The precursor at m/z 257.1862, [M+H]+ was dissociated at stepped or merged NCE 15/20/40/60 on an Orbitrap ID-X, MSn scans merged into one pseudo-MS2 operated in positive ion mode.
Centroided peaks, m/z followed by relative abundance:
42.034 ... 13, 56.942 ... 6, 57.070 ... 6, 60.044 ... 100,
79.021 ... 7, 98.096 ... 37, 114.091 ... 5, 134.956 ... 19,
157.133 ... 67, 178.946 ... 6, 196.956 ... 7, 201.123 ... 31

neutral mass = 256.1787
candidate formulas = C13H24N2O3 (+0.9 ppm)
formula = C13H24N2O3
precursor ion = C13H25N2O3+
fragments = 157.133 C8H17N2O+; 98.096 C6H12N+; 60.044 C2H6NO+
neutral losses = C5H8O2 (a Boc group, as isobutene + CO2) to 157.133
rdbe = 3
smiles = CC(C)(C)OC(=O)N1CCC2(CC1)CC(N)CO2
